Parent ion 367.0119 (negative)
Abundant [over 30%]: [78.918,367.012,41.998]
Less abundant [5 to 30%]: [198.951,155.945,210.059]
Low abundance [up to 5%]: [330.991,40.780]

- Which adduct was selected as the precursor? [M-H]-
- Monoisotopic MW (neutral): 368.0194
- what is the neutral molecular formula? C15H17BrN2O2S
- Report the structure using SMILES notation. n1cc(Br)cc(C(=O)NCCC(CCO)c2cccs2)c1
- MS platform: Orbitrap ID-X, MSn scans merged into one pseudo-MS2
- Which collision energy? merged NCE 20/30/40/60
